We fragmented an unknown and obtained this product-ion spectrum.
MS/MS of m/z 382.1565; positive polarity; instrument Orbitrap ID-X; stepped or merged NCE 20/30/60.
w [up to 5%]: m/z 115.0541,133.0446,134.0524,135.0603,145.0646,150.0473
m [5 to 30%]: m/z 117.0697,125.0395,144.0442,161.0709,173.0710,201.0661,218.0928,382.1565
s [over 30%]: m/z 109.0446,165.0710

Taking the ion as [M+H]+, the neutral mass is 382.1565 - 1.0073 = 381.1492 Da.
Entry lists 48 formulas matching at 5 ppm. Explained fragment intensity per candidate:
C14H20FN9OS -0.9 ppm, 100%
C21H20FN3O3 +0.9 ppm, 100%
C18H21F2N3O4 -2.1 ppm, 100%
C16H21ClFN7O +3.2 ppm, 100%
C15H21FN7O2P +3.6 ppm, 100%
Tie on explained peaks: C21H20FN3O3 vs C18H21F2N3O4. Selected C21H20FN3O3 at +0.9 ppm, RDBE 13.
Product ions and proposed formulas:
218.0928 C11H12N3O2+, loss of C10H9FO
173.0710 C10H9N2O+, loss of C11H12FNO2
165.0710 C10H10FO+, loss of C11H11N3O2
161.0709 C9H9N2O+, loss of C12H12FNO2
109.0446 C7H6F+, loss of C14H15N3O3; fluorobenzyl
Q: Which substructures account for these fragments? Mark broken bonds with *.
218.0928 *NC(=O)Cn1c(C)nc2ccccc2c1=O
173.0710 *Cn1c(C)nc2ccccc2c1=O
165.0710 *C1CCc2cc(F)c(OC)cc21
161.0709 *n1c(C)nc2ccccc2c1=O
The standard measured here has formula C21H20FN3O3 and structure COc1cc2c(cc1F)CCC2NC(=O)Cn1c(C)nc2ccccc2c1=O.
